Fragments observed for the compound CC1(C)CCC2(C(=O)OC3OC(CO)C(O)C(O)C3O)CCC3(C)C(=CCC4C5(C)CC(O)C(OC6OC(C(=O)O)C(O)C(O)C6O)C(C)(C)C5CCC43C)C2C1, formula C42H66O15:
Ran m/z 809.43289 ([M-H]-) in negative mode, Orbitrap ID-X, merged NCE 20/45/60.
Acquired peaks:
471.34642 230
116.01109 122
113.02419 655
99.00839 140
85.02919 759
75.00844 999
71.01369 153
57.03419 145
